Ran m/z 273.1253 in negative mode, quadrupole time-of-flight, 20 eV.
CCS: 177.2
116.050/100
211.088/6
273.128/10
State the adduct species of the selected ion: [M-H]-. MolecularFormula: C15H18N2O3. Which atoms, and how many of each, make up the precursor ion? C15H17N2O3-. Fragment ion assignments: 211.088 C13H11N2O-; 116.050 C8H6N-. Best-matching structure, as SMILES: COC1CC(CO)N(C(=O)Cc2ccc(C#N)cc2)C1.
